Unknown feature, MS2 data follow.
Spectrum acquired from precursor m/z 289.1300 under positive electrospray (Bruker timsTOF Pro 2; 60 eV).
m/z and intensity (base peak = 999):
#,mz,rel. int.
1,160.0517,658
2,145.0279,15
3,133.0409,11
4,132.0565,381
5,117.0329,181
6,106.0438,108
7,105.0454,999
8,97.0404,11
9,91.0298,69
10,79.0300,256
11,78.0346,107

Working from [M+H]+: M = 289.1300 - 1.0073 = 288.1227 Da.
For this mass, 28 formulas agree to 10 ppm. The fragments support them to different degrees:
C14H16N4O3 +1.7 ppm, 96%
C11H17FN4O4 -2.3 ppm, 93%
C10H20F3N2O2P +4.4 ppm, 93%
C9H17ClN8O +4.6 ppm, 94%
C8H17N8O2P +5.3 ppm, 96%
Result: C14H16N4O3 (+1.7 ppm, RDBE 9). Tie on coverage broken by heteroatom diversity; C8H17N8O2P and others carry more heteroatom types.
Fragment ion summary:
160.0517 C8H6N3O+, loss of C6H11NO2
132.0565 C7H6N3+, loss of C7H11NO3
78.0346 C5H4N+, loss of C9H13N3O3
Putative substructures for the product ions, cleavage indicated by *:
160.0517 *C(=O)c1c(C)nn2cccnc12
132.0565 *c1c(C)nn2cccnc12
Everything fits Cc1nn2cccnc2c1C(=O)N1CCC(C)(C(=O)O)C1, a C14H16N4O3 molecule.
